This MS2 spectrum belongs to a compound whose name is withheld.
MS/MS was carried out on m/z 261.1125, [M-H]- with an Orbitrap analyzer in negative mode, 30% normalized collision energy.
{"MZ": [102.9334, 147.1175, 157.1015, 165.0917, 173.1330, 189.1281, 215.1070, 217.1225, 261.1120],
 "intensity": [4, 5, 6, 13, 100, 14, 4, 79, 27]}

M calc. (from [M-H]-): 261.1125 + 1.0073 = 262.1198 Da
Q: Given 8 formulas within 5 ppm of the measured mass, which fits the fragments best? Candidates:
C9H19N4O3P +1.1 ppm, 46%
C13H20F2OS -2.0 ppm, 53%
C16H19FS +2.4 ppm, 50%
C15H18O4 -2.8 ppm, 98%
m/z 217.1225 fits C14H17O2- from C15H18O4 but has no sub-formula in C13H20F2OS.
Fragment-based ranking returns C15H18O4; error = -2.8 ppm, RDBE = 7.
Given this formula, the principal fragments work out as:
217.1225 C14H17O2-, loss of carbon dioxide (CO2)
215.1070 C14H15O2-, loss of formic acid (or H2O + CO) (CH2O2)
189.1281 C13H17O-, loss of C2O3
173.1330 C13H17-, loss of C2O4
165.0917 C10H13O2-, loss of C5H4O2
157.1015 C12H13-, loss of C3H4O4
147.1175 C11H15-, loss of C4H2O4
Confirmed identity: pentalenolactone E, C15H18O4, OC(=O)C1=CC2CC(C)(C)CC23C(=C)C(=O)OCC13
Compound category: Prenol lipids / Terpene lactones
